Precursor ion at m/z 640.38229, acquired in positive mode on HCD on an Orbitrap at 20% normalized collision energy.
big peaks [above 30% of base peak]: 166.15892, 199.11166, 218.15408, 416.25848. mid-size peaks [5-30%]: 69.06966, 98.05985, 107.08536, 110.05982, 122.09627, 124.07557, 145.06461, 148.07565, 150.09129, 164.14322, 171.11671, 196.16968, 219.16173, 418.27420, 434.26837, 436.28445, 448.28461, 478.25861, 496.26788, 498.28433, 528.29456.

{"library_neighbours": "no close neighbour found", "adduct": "[M+H]+", "formula": "C37H53NO8", "fragments": "498.28433 C29H40NO6+; 478.25861 C29H36NO5+; 218.15408 C14H20NO+; 166.15892 C11H20N+; 98.05985 C5H8NO+", "class": "Milbemycins", "smiles": "CON=C1CC2(CC3CC(CC=C(C)CC(C)C=CC=C4COC5C(O)C(C)=CC(C(=O)O3)C45O)O2)OC(C(C)=CC(C)C)C1C", "name": "Moxidectin"}
